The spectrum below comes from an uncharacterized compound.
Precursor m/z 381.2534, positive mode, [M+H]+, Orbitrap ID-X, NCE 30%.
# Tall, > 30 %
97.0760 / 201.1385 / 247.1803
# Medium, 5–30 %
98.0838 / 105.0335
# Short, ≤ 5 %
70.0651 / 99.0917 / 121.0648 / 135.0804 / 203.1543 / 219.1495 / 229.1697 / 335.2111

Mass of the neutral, [M+H]+ basis: 381.2534 - 1.0073 = 380.2461 Da
14 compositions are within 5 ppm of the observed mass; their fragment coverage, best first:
C24H32N2O2 -0.7 ppm, 100%
C17H29FN8O +3.4 ppm, 100%
C21H33FN2O3 -3.7 ppm, 99%
C19H33ClN6 +1.6 ppm, 95%
Result: C24H32N2O2 (-0.7 ppm, RDBE 10). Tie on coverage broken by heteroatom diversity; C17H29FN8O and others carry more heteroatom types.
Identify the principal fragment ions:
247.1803 C15H23N2O+, loss of C9H10O
203.1543 C13H19N2+, loss of C11H14O2
201.1385 C13H17N2+, loss of C11H16O2
105.0335 C7H5O+, loss of C17H28N2O; benzoyl
99.0917 C5H11N2+, loss of C19H22O2
98.0838 C5H10N2+, loss of C19H23O2
97.0760 C5H9N2+, loss of C19H24O2
Annotation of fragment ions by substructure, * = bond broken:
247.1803 *CN1CCN(CC(OCC)c2ccccc2)CC1
203.1543 *CN1CCN(CC(*)c2ccccc2)CC1
201.1385 *CN1CCN(CC(*)c2ccccc2)CC1
105.0335 *C(=O)c1ccccc1
Structure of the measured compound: Eprazinone, C24H32N2O2, CCOC(CN1CCN(CC(C)C(=O)c2ccccc2)CC1)c1ccccc1.
